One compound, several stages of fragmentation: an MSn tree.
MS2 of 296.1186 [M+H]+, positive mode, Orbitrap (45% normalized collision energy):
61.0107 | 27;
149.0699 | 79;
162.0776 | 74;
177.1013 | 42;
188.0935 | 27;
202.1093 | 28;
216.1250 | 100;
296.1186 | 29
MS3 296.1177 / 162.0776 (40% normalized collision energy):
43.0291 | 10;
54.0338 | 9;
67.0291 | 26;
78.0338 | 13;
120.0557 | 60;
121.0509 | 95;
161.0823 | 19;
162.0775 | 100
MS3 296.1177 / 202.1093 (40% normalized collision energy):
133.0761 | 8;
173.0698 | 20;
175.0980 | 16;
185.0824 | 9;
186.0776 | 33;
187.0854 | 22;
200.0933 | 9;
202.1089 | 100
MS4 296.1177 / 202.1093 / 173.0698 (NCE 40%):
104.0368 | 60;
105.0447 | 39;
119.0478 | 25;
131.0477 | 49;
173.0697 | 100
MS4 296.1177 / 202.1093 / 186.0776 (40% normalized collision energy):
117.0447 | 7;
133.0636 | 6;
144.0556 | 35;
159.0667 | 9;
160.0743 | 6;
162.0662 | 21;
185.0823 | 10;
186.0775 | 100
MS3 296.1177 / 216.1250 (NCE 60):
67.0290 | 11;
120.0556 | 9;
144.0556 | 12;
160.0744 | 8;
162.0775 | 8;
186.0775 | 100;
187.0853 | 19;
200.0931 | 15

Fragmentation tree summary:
C12H18N5O2S+, minus C5H10O2S gives C7H8N5+
C12H18N5O2S+, minus C2H6O2S gives C10H12N5+, minus C2H5 gives C8H7N5+
C12H18N5O2S+, minus C2H6O2S gives C10H12N5+, minus CH4 gives C9H8N5+
C12H18N5O2S+, minus CH4O2S gives C11H14N5+
Formula	C12H17N5O2S
Smiles	c12ncnn1c(N1CC(S(C)(=O)=O)C1)cc(CCC)n2
